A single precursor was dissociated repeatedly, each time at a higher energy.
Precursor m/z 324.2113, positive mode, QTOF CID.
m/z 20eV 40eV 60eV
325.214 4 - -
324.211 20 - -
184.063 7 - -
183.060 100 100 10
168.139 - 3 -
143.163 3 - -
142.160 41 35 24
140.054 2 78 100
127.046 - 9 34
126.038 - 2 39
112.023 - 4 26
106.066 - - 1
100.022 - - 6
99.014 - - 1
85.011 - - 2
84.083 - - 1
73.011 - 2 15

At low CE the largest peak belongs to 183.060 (C8H11N2OS+); by high CE, 140.054 (C7H10NS+) is largest.
1. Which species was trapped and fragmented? [M+H]+
2. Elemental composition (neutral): C17H29N3OS
3. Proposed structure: Cc1cnc(C(C)CNC(=O)N2CCC(C(C)(C)C)CC2)s1
